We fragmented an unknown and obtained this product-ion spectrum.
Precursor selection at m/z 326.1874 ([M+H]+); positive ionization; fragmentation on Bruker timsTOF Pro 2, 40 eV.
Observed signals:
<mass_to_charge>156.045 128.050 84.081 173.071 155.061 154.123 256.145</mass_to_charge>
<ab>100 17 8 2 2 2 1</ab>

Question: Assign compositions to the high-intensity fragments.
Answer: 156.045 C10H6NO+; 128.050 C9H6N+; 84.081 C5H10N+
Question: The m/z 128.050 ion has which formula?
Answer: C9H6N+
Question: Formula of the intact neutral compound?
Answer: C19H23N3O2
Question: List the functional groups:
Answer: amide, benzene ring, pyridine, piperidine
Question: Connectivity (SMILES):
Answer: CC(C)C(=O)N1CCC(NC(=O)c2cccc3cccnc23)CC1
